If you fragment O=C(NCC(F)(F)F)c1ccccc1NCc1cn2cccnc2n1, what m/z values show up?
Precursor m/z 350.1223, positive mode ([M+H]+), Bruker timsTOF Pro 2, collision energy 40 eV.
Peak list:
mz=106.040 int=14
mz=120.056 int=4 id=C6H6N3+
mz=132.056 int=100 id=C7H6N3+
mz=146.035 int=8
mz=223.098 int=24 id=C13H11N4+
mz=233.083 int=4 id=C14H9N4+
mz=251.093 int=22 id=C14H11N4O+
